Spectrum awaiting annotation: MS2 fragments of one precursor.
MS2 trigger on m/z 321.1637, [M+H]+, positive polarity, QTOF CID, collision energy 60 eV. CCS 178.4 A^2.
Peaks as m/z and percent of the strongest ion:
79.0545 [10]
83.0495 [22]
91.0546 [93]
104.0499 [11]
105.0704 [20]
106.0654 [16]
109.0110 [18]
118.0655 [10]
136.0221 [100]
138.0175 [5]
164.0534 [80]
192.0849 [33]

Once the [M+H]+ adduct is accounted for, M = 321.1637 - 1.0073 = 320.1564 Da.
34 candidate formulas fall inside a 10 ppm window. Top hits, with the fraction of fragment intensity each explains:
C17H24N2O2S +1.8 ppm, 99%
C10H21FN8OS +6.6 ppm, 99%
C15H23F3N2S +9.4 ppm, 94%
C12H22F2N6S -9.5 ppm, 94%
Result: C17H24N2O2S (+1.8 ppm, RDBE 7). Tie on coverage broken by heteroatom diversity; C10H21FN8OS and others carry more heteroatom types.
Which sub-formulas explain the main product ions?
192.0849 C11H14NS+, loss of C6H11NO2
164.0534 C9H10NS+, loss of C8H15NO2
106.0654 C7H8N+, loss of C10H17NO2S
104.0499 C7H6N+, loss of C10H19NO2S
91.0546 C7H7+, loss of C10H18N2O2S; benzyl/tropylium
83.0495 C5H7O+, loss of C12H18N2OS
79.0545 C6H7+, loss of C11H18N2O2S
Which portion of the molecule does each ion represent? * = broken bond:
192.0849 *C(c1ccccc1)N1CCSCC1
91.0546 *C(*)c1ccccc1
83.0495 *CC1CCCO1
79.0545 *c1ccccc1
Verdict: O=C(NCC1CCCO1)C(c1ccccc1)N1CCSCC1 (formula C17H24N2O2S).
Positional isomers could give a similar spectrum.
